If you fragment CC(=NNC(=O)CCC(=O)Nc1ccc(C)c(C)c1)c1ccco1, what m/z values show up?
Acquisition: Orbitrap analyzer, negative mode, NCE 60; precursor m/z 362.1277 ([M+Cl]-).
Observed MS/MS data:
mz          norm. int.  Annotation
===================================
95.062      0.31        C5H7N2-
120.082     0.17        C8H10N-
123.057     0.14        C6H7N2O-
174.093     1.00        C11H12NO-
202.088     0.34        C12H12NO2-
